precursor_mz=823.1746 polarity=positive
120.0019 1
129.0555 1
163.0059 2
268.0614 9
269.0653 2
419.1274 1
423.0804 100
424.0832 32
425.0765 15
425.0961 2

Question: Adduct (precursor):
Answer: [2M+Na]+
Question: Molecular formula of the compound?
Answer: C20H20N2O3S2
Question: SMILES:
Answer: c1csc(CNC(=O)CN(c2ccccc2)S(=O)(=O)c2ccc(C)cc2)c1
Question: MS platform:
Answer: Bruker timsTOF Pro 2
Question: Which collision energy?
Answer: stepped 20/40/60 eV
Question: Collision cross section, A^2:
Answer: 286.5
